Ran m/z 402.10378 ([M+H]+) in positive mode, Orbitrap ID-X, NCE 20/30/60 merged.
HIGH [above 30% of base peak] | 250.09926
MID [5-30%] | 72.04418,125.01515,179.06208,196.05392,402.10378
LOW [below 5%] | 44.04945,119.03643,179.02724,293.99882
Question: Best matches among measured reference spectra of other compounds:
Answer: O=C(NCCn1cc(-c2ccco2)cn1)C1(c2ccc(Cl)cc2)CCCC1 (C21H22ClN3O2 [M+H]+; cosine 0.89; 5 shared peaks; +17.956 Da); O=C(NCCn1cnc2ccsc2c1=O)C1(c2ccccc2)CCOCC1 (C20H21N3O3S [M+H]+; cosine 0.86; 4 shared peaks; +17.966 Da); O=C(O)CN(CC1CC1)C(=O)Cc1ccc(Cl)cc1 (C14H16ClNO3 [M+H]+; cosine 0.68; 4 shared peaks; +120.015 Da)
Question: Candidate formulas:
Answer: C20H20ClN3O2S (+0.1 ppm), C15H23ClF3N3S2 (-2.2 ppm), C12H23F4NO5S2 (+2.8 ppm), C10H21ClFN9OS2 (-4.5 ppm); 95 CHNOPSFCl formulas within 5 ppm
Question: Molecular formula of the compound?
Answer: C20H20ClN3O2S
Question: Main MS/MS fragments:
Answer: 250.09926 C14H17ClNO+; 196.05392 C8H10N3OS+; 179.06208 C11H12Cl+; 125.01515 C7H6Cl+; 72.04418 C3H6NO+
Question: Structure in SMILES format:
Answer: O=C(NCCn1cnc2ccsc2c1=O)C1(c2ccc(Cl)cc2)CCCC1
